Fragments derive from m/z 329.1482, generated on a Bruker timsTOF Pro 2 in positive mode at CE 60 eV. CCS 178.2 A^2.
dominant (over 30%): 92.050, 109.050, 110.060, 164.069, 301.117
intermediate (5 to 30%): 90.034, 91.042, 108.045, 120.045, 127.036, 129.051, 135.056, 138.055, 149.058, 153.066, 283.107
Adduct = [M+H]+
Formula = C16H19F3N2O2
Groups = amide; phenol; pyridine; piperidine; trifluoromethyl
Smiles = Cc1cc(C(=O)N2CCC(C(F)(F)F)C3(CCC3)C2)cc(O)n1
